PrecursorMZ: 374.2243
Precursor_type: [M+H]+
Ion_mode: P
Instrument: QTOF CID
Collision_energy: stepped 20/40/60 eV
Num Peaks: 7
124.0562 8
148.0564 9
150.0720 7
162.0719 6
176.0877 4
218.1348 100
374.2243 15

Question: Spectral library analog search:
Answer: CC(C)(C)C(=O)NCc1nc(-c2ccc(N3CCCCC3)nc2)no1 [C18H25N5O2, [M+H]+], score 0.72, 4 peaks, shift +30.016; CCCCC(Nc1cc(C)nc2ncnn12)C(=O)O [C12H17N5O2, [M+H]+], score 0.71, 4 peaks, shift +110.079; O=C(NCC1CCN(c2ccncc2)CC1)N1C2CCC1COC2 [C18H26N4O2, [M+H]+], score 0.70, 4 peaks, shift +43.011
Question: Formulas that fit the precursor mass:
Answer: C21H28FN3O2 (+1.3 ppm), C18H32FN3O2S (-7.8 ppm), C18H29F6N (-9.1 ppm); 45 CHNOPSFCl formulas within 10 ppm
Question: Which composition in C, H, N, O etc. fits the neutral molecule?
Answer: C21H28FN3O2
Question: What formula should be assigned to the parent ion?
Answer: C21H29FN3O2+
Question: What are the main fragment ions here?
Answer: 218.1348 C14H17FN+, 148.0564 C9H7FN+, 124.0562 C7H7FN+
Question: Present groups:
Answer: amide; aniline nitrogen; benzene ring; piperidine; aryl fluoride
Question: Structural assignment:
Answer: CC(C(=O)N1CCCC(C(N)=O)C1)N1CC2(CCCC2)c2c(F)cccc21
